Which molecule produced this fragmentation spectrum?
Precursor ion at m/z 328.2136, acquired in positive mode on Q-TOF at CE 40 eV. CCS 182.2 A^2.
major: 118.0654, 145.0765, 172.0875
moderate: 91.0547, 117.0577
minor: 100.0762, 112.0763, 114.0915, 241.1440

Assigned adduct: [M+H]+. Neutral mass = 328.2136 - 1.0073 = 327.2063 Da.
18 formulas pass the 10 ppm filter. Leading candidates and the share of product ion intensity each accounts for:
C18H25N5O +1.3 ppm, 100%
C15H26FN5O2 -2.2 ppm, 33%
C16H30N3O2P -3.8 ppm, 33%
C15H29N5OS -9.0 ppm, 33%
C18H30FNOS +9.5 ppm, 34%
The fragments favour C18H25N5O (+1.3 ppm; RDBE 9).
Fragments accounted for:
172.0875 C10H10N3+, loss of C8H16N2O
118.0654 C8H8N+, loss of C10H18N4O
117.0577 C8H7N+, loss of C10H19N4O
91.0547 C7H7+, loss of C11H19N5O; benzyl/tropylium
Fragment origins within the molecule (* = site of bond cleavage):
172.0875 *Cc1ccc(-n2cncn2)c(C)c1
91.0547 *c1ccc(*)c(C)c1
Record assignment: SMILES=Cc1cc(CN2CCC(N3CCOCC3)C2)ccc1-n1cncn1; formula=C18H25N5O
